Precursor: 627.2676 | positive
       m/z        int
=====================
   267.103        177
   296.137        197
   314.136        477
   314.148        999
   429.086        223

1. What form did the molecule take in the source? [2M+H]+
2. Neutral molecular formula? C18H19NO4
3. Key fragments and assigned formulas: 314.136 C18H20NO4+, 267.103 C17H15O3+
4. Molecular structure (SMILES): Cc1c(CNC(=O)C2CC3(C2)CC3C(=O)O)oc2ccccc12
5. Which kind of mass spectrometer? Bruker timsTOF Pro 2
6. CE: 20 eV
